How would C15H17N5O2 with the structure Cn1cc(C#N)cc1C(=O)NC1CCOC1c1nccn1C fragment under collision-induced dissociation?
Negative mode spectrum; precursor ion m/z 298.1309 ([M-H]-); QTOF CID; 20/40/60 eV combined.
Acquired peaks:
298.131;55 / 197.028;2 / 105.046;100 / 103.029;21 / 91.030;21 / 78.034;3
Ion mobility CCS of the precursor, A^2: 173.0
